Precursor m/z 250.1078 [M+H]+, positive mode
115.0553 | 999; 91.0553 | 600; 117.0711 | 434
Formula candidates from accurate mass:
C13H15NO4 (+1.7 ppm), C14H11N5 (-3.7 ppm), C8H15F4NO3 (+6.9 ppm); 10 CHNOPSFCl formulas within 10 ppm
Best-fit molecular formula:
C13H15NO4
What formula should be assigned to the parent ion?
C13H16NO4+
Determine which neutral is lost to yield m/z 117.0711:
C4H7NO4
Characteristic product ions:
91.0553 = benzyl/tropylium
SMILES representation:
c1ccc2c(c1)CC(C(=O)NC(CO)C(=O)O)C2
Identify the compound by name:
(2S)-2-[(2,3-dihydro-1H-inden-2-yl)formamido]-3-hydroxypropanoic acid
Which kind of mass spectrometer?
Bruker timsTOF Pro 2
Which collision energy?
60 eV
CCS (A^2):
156.0
